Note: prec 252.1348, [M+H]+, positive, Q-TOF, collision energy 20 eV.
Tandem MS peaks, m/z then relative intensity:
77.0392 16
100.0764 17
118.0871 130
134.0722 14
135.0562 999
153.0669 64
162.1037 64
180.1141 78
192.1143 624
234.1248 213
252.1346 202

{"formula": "C12H17N3O3", "smiles": "CCN(CCC(=O)O)C(=O)c1cc(C2CC2)[nH]n1"}
